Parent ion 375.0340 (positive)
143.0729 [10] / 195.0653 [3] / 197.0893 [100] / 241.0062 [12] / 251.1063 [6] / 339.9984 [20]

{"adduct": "[M+NH4]+", "formula": "C12H14Cl2FNO4S", "fragments": "339.9984 C12H13Cl2FNO3S+", "class": "Benzenesulfonyl compounds", "name": "Florfenicol", "smiles": "c1cc(C(O)C(CF)NC(=O)C(Cl)Cl)ccc1S(C)(=O)=O", "instrument": "Orbitrap ID-X", "collision_energy": "NCE 15"}
